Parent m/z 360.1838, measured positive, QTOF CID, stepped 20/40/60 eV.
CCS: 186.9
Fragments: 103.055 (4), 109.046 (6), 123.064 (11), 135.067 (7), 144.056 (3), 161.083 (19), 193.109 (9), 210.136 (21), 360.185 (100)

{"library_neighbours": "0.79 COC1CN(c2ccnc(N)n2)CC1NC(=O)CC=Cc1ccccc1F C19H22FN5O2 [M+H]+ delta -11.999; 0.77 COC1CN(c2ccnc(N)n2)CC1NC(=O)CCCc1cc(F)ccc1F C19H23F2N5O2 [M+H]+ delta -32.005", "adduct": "[M+H]+", "neutral_mass": "359.1758", "formula": "C18H22FN5O2", "precursor_ion": "C18H23FN5O2+", "fragments": "193.109 C9H13N4O+, 109.046 C7H6F+", "diagnostic_ions": "109.046 = fluorobenzyl", "smiles": "COC1CN(c2ccnc(N)n2)CC1NC(=O)CCc1ccccc1F"}
